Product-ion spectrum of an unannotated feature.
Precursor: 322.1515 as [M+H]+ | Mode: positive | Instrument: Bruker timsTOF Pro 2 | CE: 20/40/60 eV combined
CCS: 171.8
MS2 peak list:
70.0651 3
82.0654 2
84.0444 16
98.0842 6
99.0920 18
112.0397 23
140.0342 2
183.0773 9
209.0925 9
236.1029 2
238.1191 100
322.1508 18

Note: [M+H]+ assumed; M = 322.1515 - 1.0073 = 321.1442 Da.
Considering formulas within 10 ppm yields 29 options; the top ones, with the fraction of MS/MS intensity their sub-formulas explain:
C14H19N5O4 +1.6 ppm, 100%
C12H21F2N5OS +2.3 ppm, 100%
C9H20ClN9O2 +4.3 ppm, 100%
C12H16FN9O -6.1 ppm, 99%
Parsimony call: C14H19N5O4 (+1.6 ppm, RDBE 8) beats C9H20ClN9O2, which covers the fragments equally but needs more heteroatom kinds.
Reading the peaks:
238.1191 C11H16N3O3+, loss of C3H4N2O
209.0925 C10H13N2O3+, loss of C4H7N3O
183.0773 C8H11N2O3+, loss of C6H9N3O
112.0397 C5H6NO2+, loss of C9H14N4O2
99.0920 C5H11N2+, loss of C9H9N3O4
98.0842 C5H10N2+, loss of C9H10N3O4
84.0444 C4H6NO+, loss of C10H14N4O3
Rough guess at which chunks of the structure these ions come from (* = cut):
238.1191 *CN1CCN(C(=O)CN2C(=O)CCC2=O)CC1
209.0925 *CCN(CC*)C(=O)CN1C(=O)CCC1=O
112.0397 *CN1C(=O)CCC1=O
99.0920 *CN1CCN(*)CC1
What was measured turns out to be Cc1nc(CN2CCN(C(=O)CN3C(=O)CCC3=O)CC2)no1, i.e. C14H19N5O4.
Heads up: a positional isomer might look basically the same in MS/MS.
